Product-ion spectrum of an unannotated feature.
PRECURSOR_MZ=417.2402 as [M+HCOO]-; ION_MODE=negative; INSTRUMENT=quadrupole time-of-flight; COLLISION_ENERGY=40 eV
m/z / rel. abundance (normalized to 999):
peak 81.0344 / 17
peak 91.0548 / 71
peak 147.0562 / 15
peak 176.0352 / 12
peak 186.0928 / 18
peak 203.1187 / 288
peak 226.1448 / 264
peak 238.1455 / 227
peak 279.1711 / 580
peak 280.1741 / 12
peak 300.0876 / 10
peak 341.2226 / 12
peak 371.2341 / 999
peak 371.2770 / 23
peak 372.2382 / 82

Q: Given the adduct [M+HCOO]-, what is the neutral mass? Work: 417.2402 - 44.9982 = 372.2420 Da.
Formula: C22H32N2O3, +1.9 ppm, RDBE 8 (one of 30 candidates at 10 ppm).
Main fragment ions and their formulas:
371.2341 C22H31N2O3-, loss of formic acid from the adduct (CH2O2)
279.1711 C15H23N2O3-, loss of C8H10O2
238.1455 C13H20NO3-, loss of C10H13NO2
226.1448 C12H20NO3-, loss of C11H13NO2
203.1187 C12H15N2O-, loss of C11H18O4
91.0548 C7H7-, loss of C16H26N2O5
Each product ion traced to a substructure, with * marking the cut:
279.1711 *N1CCCC1C(=O)NCC1CCC2(CCOCC2)C1O
238.1455 *CC(*)C(=O)NCC1CCC2(CCOCC2)C1O
226.1448 *C(*)C(=O)NCC1CCC2(CCOCC2)C1O
203.1187 *NC(=O)C1CCCN1Cc1ccccc1
Everything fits O=C(NCC1CCC2(CCOCC2)C1O)C1CCCN1Cc1ccccc1, a C22H32N2O3 molecule.
